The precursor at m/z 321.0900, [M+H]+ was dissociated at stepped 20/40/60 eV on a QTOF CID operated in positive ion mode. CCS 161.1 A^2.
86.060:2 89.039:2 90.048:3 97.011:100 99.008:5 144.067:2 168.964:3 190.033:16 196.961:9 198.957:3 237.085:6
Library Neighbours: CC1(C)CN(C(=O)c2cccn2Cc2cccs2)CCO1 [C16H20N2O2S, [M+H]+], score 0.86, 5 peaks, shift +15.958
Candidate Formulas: C12H20ClF3O2S (+0.8 ppm), C15H16N2O4S (-1.1 ppm), C9H17N6O3PS (+2.1 ppm), C15H13F5O2 (-2.6 ppm); 80 CHNOPSFCl formulas within 10 ppm
Formula: C15H16N2O4S
Fragments: 237.085 C11H13N2O4+; 190.033 C10H8NOS+; 99.008 C4H3O3+; 97.011 C5H5S+
Smiles: O=C(O)C1CN(C(=O)c2cccn2Cc2cccs2)CCO1
